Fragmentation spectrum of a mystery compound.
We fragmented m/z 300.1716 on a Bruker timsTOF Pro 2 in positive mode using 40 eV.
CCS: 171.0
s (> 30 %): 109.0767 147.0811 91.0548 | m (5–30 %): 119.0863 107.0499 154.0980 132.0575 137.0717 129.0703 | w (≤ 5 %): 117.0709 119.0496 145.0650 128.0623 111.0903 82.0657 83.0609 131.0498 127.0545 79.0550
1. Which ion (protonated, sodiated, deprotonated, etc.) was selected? [M+H]+
2. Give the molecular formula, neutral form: C17H21N3O2
3. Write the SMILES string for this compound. CC(C(=O)NC1CCCOc2ccccc21)c1ccnn1C
